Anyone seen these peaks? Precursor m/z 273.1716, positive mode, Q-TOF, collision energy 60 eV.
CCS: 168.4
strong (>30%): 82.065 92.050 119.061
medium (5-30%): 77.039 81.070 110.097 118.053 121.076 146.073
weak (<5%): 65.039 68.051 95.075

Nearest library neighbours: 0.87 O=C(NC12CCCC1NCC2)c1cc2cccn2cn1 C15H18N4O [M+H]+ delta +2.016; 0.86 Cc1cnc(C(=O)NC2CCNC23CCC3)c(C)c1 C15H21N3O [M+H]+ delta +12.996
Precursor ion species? [M+H]+
Monoisotopic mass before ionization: 272.1637
Formulas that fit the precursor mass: C15H20N4O (+2.2 ppm), C15H28S2 (+4.0 ppm), C9H22F2N4O3 (-6.1 ppm), C8H17FN10 (+7.9 ppm); 10 CHNOPSFCl formulas within 10 ppm
State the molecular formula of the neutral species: C15H20N4O
Any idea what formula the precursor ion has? C15H21N4O+
Translate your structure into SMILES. O=C(NC12CCCC1NCC2)c1ccnc2c1CCN2
